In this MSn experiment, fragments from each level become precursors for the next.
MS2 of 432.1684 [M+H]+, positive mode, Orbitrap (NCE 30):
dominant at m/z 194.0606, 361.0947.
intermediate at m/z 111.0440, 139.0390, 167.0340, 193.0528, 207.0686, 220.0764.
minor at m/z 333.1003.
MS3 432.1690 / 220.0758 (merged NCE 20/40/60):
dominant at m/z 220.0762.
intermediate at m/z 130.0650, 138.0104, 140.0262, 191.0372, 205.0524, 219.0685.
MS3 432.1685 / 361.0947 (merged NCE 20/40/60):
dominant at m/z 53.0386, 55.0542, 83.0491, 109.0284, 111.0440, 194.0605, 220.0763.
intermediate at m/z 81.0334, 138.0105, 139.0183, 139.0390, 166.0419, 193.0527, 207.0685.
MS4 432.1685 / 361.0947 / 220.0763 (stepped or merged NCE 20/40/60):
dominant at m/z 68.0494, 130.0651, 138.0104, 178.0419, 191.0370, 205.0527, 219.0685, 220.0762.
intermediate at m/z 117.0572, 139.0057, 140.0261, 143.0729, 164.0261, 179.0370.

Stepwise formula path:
C22H27ClN3O4+, minus C4H9N gives C18H18ClN2O4+
Based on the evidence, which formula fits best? C22H26ClN3O4. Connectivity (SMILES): C1CCCN1C(=O)COc1coc(CN2CCN(c3cccc(Cl)c3)CC2)cc1=O.
